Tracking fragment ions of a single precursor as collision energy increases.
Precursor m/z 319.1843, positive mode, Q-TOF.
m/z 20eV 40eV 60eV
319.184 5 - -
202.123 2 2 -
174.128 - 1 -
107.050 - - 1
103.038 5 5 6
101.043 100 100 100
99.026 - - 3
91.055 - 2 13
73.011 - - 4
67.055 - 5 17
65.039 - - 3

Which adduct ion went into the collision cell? [M+H]+. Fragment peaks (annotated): 101.043 C5H9S+, 91.055 C7H7+, 67.055 C5H7+. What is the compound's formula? C18H26N2OS. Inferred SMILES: C(=O)(c1ccc(CNC2CCCSC2)cc1)N1CCCCC1.
